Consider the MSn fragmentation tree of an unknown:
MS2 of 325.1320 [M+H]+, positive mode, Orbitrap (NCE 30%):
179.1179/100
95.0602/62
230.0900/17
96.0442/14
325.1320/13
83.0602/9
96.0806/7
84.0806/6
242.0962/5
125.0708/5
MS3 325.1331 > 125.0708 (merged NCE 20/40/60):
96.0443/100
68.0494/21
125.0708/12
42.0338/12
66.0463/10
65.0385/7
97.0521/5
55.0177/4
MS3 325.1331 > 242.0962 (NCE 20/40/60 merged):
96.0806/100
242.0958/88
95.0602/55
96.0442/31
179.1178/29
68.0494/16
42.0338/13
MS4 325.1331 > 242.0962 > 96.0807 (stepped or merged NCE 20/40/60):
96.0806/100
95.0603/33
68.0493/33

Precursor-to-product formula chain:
C14H21N4O3S+ -(C8H12N2O2S)-> C6H9N2O+
C14H21N4O3S+ -(C4H5NO)-> C10H16N3O2S+ -(C4H6N2O2S)-> C6H10N+
Q: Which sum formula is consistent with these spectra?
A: C14H20N4O3S
Q: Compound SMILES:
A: Cc1cc(CN2CCC(S(=O)(=O)c3nccn3C)CC2)on1
